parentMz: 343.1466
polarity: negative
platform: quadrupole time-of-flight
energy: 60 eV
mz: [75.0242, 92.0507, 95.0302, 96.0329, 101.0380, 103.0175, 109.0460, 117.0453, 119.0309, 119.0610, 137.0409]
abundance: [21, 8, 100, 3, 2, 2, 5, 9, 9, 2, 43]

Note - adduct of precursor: [M-H]-. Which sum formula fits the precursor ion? C19H20FN2O3-. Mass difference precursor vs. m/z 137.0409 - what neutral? C11H14N2O2. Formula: C19H21FN2O3. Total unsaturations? 10. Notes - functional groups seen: carboxylic acid; tertiary amine; benzene ring; pyridine; morpholine; aryl fluoride. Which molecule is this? 2-{[2-(3-fluorophenyl)-5,5-dimethylmorpholin-4-yl]methyl}pyridine-3-carboxylic acid. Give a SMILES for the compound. CC1(C)COC(c2cccc(F)c2)CN1Cc1ncccc1C(=O)O.
